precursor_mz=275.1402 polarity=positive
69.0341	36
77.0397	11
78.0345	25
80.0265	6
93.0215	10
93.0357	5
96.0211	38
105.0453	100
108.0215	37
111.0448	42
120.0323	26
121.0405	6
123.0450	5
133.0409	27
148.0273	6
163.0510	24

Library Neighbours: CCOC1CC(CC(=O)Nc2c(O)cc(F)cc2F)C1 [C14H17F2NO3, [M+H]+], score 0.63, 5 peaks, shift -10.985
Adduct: [M+H]+
Neutral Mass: 274.1317
Candidate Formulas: C13H23O4P (-1.7 ppm), C14H23ClO3 (-2.4 ppm), C9H20F2N2O5 (-4.0 ppm), C15H18N2O3 (+4.3 ppm), C12H22ClF3O (+6.6 ppm); 20 CHNOPSFCl formulas within 10 ppm
Formula: C15H18N2O3
Fragments: 163.0510 C8H7N2O2+, 93.0215 C5H3NO+, 77.0397 C6H5+
Smiles: COc1cc(-c2noc(C3CC3)n2)ccc1OC(C)C
Instrument: Bruker timsTOF Pro 2
Collision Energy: 60 eV
